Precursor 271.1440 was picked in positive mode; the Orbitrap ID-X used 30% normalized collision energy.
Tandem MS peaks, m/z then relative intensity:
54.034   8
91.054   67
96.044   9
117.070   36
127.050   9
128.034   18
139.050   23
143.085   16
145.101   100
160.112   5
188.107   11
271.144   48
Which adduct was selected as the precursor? [M+H]+
Molecular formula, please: C16H18N2O2
Deduced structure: Cc1cc(C(=O)N2CCC(Cc3ccccc3)C2)no1
